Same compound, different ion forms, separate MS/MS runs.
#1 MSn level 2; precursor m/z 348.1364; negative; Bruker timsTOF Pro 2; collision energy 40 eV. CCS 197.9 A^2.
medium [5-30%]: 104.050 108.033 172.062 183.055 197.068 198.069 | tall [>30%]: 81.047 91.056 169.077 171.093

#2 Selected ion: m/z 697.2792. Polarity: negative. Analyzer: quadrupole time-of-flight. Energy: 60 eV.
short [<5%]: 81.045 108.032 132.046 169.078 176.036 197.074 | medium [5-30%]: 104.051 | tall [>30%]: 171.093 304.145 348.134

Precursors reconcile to 349.1437 from 348.1364 as [M-H]-, 349.1432 from 697.2792 as [2M-H]-.
Question: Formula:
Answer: C20H19N3O3
Question: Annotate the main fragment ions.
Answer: from the [M-H]- precursor, 171.093 C11H11N2-; 169.077 C11H9N2-; 108.033 C5H4N2O-; 91.056 C7H7-; 81.047 C4H5N2-
Question: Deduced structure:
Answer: Cc1c(C(=O)NCc2cccc(C(=O)O)c2)cnn1Cc1ccccc1
